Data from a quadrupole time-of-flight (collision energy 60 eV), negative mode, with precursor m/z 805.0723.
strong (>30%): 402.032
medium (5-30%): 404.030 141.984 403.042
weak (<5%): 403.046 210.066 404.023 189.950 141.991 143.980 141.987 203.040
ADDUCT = [2M-H]-
FORMULA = C18H14ClN3O4S
SMILES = O=C(Nc1ccncc1)c1cccc(NS(=O)(=O)c2cccc(Cl)c2O)c1
